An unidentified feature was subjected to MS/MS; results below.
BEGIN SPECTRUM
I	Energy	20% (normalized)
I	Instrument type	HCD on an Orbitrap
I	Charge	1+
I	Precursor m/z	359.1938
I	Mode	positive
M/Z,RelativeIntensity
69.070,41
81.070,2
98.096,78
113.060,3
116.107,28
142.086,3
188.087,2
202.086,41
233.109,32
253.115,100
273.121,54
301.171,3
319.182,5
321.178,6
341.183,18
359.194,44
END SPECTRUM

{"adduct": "[M+H]+", "formula": "C18H25F3N2O2", "smiles": "CC(CCNC(=O)N1CC(C(C)(C)O)C1)c1cccc(C(F)(F)F)c1"}
